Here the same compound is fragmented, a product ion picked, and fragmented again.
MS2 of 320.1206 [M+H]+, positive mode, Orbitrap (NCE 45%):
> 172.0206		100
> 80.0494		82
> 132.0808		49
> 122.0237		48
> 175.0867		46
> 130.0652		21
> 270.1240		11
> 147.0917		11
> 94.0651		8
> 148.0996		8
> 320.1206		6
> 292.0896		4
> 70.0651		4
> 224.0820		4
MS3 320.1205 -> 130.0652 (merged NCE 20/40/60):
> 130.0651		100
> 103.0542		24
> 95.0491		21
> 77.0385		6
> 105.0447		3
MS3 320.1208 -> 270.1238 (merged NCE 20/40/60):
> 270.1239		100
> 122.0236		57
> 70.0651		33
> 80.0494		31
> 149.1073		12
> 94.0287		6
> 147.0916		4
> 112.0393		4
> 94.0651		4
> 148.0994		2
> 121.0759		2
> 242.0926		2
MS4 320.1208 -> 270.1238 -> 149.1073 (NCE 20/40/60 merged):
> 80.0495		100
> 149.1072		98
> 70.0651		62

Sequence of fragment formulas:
C16H16F2N3O2+ -(C7H8F2N2O2)-> C9H8N+
C16H16F2N3O2+ -(CF2)-> C15H16N3O2+ -(C6H3NO2)-> C9H13N2+
- Which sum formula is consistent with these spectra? C16H15F2N3O2
- Putative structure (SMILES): O=C(c1ccc(OC(F)F)nc1)N1CCCC1c1ccncc1
